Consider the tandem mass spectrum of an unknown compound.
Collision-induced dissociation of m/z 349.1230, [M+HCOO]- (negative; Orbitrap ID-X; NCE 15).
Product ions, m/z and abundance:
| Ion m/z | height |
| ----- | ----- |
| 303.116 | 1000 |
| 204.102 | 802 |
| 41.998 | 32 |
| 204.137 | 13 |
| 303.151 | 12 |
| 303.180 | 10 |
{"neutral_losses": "CH2O2 (formic acid from the adduct) to 303.116", "formula": "C16H20N2O2S", "groups": "alcohol, urea, benzene ring, thiophene", "smiles": "c1ccccc1CCC(C)(O)CNC(=O)Nc1cccs1"}
